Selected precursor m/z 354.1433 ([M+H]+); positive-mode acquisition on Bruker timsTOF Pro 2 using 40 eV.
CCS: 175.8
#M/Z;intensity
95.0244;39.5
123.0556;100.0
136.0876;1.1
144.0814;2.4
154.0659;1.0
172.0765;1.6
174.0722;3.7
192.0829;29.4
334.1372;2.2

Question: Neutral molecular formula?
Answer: C17H18F3N3O2
Question: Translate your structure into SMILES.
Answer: C1(O)CC(c2ccccc2C(F)(F)F)N(C(=O)c2cnn(CC)c2)C1
